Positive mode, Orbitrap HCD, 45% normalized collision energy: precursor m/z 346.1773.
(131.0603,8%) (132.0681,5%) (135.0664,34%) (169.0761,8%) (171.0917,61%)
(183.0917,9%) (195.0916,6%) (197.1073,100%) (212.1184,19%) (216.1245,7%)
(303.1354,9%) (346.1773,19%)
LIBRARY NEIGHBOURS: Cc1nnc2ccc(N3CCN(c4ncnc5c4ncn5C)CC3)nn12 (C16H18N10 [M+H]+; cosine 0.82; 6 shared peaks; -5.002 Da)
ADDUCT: [M+H]+
CANDIDATE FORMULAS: C11H20F5N7 (0.0 ppm), C19H19N7 (-0.5 ppm), C21H22F3N (-1.2 ppm), C18H23F4NO (-4.5 ppm); 24 CHNOPSFCl formulas within 5 ppm
FORMULA: C19H19N7
RDBE: 14
SMILES: n1nc(C)n2ccnc(N3CCC(c4ccc5cccnc5n4)CC3)c12
